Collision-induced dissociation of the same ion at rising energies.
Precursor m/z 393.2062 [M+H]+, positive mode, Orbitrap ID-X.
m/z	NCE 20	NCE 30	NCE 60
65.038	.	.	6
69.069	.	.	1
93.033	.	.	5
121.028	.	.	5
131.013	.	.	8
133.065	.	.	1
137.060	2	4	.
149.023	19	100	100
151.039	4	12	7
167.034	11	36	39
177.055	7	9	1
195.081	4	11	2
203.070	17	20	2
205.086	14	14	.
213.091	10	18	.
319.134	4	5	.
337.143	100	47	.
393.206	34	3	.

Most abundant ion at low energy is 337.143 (C21H21O4+); at high energy it is 149.023 (C8H5O3+).
fragments	337.143 C21H21O4+, 213.091 C14H13O2+, 205.086 C12H13O3+, 203.070 C12H11O3+, 195.081 C14H11O+, 151.039 C8H7O3+, 149.023 C8H5O3+
formula	C25H28O4
class	Phenylpropanoids and polyketides > Flavonoids
smiles	CC(C)=CCc1cc(C2CC(=O)c3ccc(O)c(CC=C(C)C)c3O2)ccc1O
name	Glabrol
main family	Fabaceae
